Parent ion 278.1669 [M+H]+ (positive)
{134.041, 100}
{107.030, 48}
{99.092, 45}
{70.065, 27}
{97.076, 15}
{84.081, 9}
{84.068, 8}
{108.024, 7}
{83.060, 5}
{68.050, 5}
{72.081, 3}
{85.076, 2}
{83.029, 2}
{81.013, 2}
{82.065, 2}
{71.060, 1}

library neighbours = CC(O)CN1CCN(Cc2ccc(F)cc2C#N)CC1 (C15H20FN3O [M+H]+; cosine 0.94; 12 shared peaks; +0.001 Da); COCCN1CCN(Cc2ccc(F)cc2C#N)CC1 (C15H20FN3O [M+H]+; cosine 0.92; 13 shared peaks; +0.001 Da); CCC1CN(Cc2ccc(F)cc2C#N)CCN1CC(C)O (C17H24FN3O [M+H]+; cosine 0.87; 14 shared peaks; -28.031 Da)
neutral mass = 277.1590
formula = C15H20FN3O
fragments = 134.041 C8H5FN+, 107.030 C7H4F+, 99.092 C5H11N2+
rdbe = 7
smiles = CC(O)CN1CCN(Cc2cc(C#N)ccc2F)CC1
instrument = Bruker timsTOF Pro 2
collision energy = 60 eV
ccs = 171.3
